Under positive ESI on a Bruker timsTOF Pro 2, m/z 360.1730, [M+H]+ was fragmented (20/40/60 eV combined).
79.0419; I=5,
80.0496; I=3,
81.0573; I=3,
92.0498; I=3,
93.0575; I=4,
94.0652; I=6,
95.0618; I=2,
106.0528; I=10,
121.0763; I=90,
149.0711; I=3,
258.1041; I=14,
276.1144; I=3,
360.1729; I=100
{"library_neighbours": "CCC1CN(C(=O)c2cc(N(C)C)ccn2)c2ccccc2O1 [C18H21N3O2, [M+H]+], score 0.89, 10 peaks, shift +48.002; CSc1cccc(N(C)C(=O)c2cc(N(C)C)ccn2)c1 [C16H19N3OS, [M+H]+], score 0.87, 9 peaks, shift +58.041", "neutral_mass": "359.1645", "formula": "C19H22FN3O3", "fragments": "276.1144 C14H15FN3O2+; 258.1041 C14H13FN3O+; 149.0711 C8H9N2O+; 121.0763 C7H9N2+; 106.0528 C6H6N2+; 92.0498 C6H6N+; 80.0496 C5H6N+; 79.0419 C5H5N+", "rdbe": "10", "groups": "amide; benzene ring; pyridine; aryl fluoride", "smiles": "CN(C)c1ccnc(C(=O)Nc2cc(F)ccc2OCC2CCCO2)c1"}
